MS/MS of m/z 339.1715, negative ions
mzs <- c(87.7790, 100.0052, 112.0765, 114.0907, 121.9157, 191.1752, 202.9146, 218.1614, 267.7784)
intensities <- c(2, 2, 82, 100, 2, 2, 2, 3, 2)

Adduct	[M+HCOO]-
Candidate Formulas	C11H26N4O3S (+2.5 ppm), C16H23FN2O2 (-3.6 ppm), C17H27O2P (-5.3 ppm), C18H27ClO (-5.9 ppm); 15 CHNOPSFCl formulas within 10 ppm
Formula	C16H23FN2O2
Precursor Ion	C17H24FN2O4-
Smiles	O=C(NCCCc1cccc(F)c1)NC1CCCC1CO
Instrument	Bruker timsTOF Pro 2
Collision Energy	40 eV
Ccs	193.4
